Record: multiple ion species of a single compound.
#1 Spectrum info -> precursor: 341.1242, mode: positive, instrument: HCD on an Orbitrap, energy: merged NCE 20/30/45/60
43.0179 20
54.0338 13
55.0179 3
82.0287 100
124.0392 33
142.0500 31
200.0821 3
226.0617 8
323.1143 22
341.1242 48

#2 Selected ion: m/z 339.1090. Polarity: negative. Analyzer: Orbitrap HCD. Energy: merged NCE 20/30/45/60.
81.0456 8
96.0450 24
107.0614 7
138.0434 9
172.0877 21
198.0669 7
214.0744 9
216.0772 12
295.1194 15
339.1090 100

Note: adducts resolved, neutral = 340.1169 from 341.1242 as [M+H]+; 340.1163 from 339.1090 as [M-H]-.
{"formula": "C17H16N4O4", "fragments": "from the [M-H]- precursor, 295.1194 C16H15N4O2-; 216.0772 C11H10N3O2-; 214.0744 C12H10N2O2-; 172.0877 C10H10N3-; 96.0450 C5H6NO-", "smiles": "Cc1noc(C)c1C(=O)Nc1cccc(-n2ncc(C(=O)O)c2C)c1"}
